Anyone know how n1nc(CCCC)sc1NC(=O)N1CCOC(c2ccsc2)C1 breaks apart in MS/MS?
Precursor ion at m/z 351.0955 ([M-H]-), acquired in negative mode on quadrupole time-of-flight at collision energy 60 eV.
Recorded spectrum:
#	m/z	Abundance
1	236.0476	0.17
2	168.0492	0.19
3	139.0223	0.03
4	138.0380	0.72
5	136.0225	0.21
6	124.0508	0.14
7	124.0229	0.03
8	123.0141	0.35
9	111.0266	1.00
10	110.9901	0.40
11	109.0100	0.05
12	96.0028	0.11
13	90.0353	0.02
14	84.9751	0.06
15	82.9948	0.09
16	82.0286	0.02
17	72.9853	0.03
Collision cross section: 203.8
